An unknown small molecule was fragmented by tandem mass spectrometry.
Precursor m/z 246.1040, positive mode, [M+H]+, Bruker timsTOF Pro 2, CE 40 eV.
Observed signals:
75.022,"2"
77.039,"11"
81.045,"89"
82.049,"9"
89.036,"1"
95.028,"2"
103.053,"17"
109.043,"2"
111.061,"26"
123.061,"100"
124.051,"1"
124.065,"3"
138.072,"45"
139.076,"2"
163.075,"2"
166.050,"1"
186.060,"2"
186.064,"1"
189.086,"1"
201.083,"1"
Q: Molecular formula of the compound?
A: C13H12FN3O
Q: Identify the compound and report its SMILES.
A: Cc1cc(CNC(=O)c2cnccn2)ccc1F
Q: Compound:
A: N-[(4-fluoro-3-methylphenyl)methyl]pyrazine-2-carboxamide
